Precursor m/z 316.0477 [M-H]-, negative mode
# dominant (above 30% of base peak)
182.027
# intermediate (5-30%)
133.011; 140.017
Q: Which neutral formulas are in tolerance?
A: C8H9ClFN9O2 (-0.6 ppm), C8H8F5N5O3 (+0.8 ppm), C10H12ClF4N3O2 (-1.4 ppm), C16H15NO2S2 (+1.8 ppm); 33 CHNOPSFCl formulas within 5 ppm
Q: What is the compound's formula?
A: C16H15NO2S2
Q: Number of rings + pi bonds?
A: 10
Q: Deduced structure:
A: O=C(NCC(C)(O)c1cc2ccccc2s1)c1ccsc1
Q: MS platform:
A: Orbitrap ID-X
Q: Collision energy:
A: NCE 20%
